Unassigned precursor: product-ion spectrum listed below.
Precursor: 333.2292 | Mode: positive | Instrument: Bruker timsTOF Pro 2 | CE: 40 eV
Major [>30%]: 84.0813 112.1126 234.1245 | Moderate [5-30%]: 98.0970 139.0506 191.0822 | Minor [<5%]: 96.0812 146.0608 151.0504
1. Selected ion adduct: [M+H]+
2. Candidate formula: C18H28N4O2
3. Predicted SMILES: CN1CCCC1CCN1CCC(Oc2ccnc(C(N)=O)c2)CC1
4. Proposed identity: 4-({1-[2-(1-methylpyrrolidin-2-yl)ethyl]piperidin-4-yl}oxy)pyridine-2-carboxamide
